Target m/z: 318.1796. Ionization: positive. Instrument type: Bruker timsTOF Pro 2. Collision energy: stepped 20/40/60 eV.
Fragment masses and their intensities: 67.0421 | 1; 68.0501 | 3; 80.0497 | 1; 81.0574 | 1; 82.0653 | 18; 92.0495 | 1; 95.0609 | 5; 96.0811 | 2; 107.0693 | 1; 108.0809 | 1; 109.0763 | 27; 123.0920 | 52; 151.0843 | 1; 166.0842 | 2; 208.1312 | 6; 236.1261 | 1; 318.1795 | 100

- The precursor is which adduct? [M+H]+
- Determine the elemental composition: C15H22F3N3O
- Propose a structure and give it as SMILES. Cn1cc(C(C)(C)C(=O)N2CCCC(CC(F)(F)F)C2)cn1
